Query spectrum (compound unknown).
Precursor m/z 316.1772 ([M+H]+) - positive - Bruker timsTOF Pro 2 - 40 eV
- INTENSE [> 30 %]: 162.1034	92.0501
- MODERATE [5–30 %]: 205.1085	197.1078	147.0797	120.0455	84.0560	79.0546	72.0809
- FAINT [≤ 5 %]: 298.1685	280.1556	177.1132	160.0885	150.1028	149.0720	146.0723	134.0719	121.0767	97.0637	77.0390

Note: [M+H]+ assumed; M = 316.1772 - 1.0073 = 315.1699 Da.
Within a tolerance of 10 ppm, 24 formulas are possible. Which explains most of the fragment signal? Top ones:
C16H21N5O2 +1.3 ppm, 99%
C14H26N3O3P -4.0 ppm, 94%
C14H20F3N5 +9.0 ppm, 94%
C13H25N5O2S -9.4 ppm, 96%
Fragment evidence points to C16H21N5O2; deviation +1.3 ppm, 9 rings plus double bonds.
Fragment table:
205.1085 C10H13N4O+, loss of C6H9NO
197.1078 C13H13N2+, loss of C3H9N3O2
162.1034 C9H12N3+, loss of C7H10N2O2
149.0720 C8H9N2O+, loss of C8H13N3O
120.0455 C7H6NO+, loss of C9H16N4O
92.0501 C6H6N+, loss of C10H16N4O2
84.0560 C3H6N3+, loss of C13H16N2O2
79.0546 C6H7+, loss of C10H15N5O2
72.0809 C4H10N+, loss of C12H12N4O2
Output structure C1C(c2nncn2C)CC(O)C1CNC(=O)c1ncccc1C, formula C16H21N5O2.
